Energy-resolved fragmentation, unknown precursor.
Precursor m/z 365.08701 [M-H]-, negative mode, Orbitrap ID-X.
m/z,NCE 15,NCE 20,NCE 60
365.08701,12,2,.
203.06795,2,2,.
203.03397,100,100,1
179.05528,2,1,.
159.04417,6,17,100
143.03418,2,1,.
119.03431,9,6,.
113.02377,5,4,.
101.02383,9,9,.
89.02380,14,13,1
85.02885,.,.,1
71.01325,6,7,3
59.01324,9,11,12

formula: C17H18O9
class: Organooxygen compounds / Carbohydrates and carbohydrate conjugates
smiles: O=C(O)C=Cc1ccc2occc2c1OC1OC(CO)C(O)C(O)C1O
name: Isopsoralenoside
